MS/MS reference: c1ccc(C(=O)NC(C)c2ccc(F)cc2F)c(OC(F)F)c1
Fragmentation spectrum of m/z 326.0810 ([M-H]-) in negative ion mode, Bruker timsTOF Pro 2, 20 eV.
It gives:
m_z=276.0840; rel=1000; ann=C15H12F2NO2- | m_z=256.0777; rel=124; ann=C15H11FNO2- | m_z=238.0663; rel=104; ann=C15H9FNO- | m_z=118.0286; rel=24
